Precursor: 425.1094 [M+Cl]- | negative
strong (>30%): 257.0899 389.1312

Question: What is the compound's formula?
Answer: C15H18N8O5
Question: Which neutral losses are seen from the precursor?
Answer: ClH (hydrogen chloride) to 389.1312
Question: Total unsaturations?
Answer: 11
Question: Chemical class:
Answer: Nucleosides, nucleotides, and analogues > Purine nucleosides
Question: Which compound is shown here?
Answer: Regadenoson
Question: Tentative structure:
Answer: c12nc(-n3cc(C(=O)NC)cn3)nc(N)c1ncn2C1OC(CO)C(O)C1O
Question: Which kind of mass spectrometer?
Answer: Orbitrap ID-X
Question: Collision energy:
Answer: 30% (normalized)
